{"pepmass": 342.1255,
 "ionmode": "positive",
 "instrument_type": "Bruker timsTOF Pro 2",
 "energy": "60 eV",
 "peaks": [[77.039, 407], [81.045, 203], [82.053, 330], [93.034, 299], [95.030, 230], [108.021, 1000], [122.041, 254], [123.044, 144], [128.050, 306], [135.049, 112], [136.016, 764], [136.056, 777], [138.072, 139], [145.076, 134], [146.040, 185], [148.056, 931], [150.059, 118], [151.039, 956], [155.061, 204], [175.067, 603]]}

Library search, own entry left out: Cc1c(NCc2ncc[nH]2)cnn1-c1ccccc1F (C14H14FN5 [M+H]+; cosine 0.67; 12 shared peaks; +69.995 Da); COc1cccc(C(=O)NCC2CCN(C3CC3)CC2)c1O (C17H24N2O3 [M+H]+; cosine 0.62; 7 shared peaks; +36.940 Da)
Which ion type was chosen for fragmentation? [M+H]+
State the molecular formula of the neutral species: C18H16FN3O3
Fragmentation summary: 175.067 C10H8FN2+, 155.061 C10H7N2+, 151.039 C8H7O3+, 95.030 C6H4F+, 93.034 C6H5O+, 82.053 C4H6N2+, 81.045 C4H5N2+, 77.039 C6H5+
Suggested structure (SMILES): COc1cccc(C(=O)Nc2cnn(-c3ccccc3F)c2C)c1O
